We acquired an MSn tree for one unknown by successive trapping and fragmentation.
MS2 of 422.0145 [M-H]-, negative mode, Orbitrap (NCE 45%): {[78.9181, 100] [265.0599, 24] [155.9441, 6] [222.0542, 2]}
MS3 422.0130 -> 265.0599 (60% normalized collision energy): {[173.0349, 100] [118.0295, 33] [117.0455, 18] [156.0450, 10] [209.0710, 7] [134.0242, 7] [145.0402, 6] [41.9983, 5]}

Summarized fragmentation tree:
C20H13BrN3O3- -(C5H4BrN)-> C15H9N2O3-
- What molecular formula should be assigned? C20H14BrN3O3
- Identify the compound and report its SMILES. Cc1cc(NC(=O)c2cncc(Br)c2)cc(-c2nc3ccccc3o2)c1O
- Assigned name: N-[3-(1,3-benzoxazol-2-yl)-4-hydroxy-5-methylphenyl]-5-bromonicotinamide
